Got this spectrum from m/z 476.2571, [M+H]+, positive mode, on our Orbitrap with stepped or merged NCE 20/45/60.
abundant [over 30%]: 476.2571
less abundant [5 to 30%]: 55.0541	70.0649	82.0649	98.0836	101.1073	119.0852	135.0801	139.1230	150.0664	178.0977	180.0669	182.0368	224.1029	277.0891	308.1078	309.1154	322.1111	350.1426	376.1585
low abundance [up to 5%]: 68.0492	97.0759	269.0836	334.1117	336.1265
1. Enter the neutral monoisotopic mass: 475.2496
2. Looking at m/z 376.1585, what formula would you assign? C21H19FN5O+
3. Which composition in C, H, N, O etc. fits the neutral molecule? C26H30FN7O
4. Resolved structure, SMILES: COc1cc2c(-c3cnn4cc(N5CCC(N6CCN(C)CC6)CC5)cnc34)ccnc2cc1F
5. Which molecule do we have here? ALK2-IN-4
